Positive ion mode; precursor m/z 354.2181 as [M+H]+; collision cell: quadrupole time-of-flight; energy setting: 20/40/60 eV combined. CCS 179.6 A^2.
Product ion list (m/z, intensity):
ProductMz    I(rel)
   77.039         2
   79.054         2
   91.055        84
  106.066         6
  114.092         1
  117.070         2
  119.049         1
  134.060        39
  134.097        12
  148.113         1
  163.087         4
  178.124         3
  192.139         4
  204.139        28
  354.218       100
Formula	C21H27N3O2
Groups	amide, secondary amine, tertiary amine, benzene ring
Smiles	NC(=O)c1cccc(CNCC2CN(Cc3ccccc3)CCCO2)c1
